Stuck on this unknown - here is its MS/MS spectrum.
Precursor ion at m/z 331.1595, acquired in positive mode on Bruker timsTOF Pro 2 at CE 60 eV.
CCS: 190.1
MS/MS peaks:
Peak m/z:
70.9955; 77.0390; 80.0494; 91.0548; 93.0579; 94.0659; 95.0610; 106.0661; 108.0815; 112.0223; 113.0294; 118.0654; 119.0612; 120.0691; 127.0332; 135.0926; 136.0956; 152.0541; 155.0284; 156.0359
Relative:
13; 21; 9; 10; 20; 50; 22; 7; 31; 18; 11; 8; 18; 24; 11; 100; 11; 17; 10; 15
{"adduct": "[M+H]+", "neutral_mass": "330.1514", "formula": "C17H22N4OS", "smiles": "Cc1nc(CC2CC2)sc1C(=O)NC1CCCc2nn(C)cc21"}
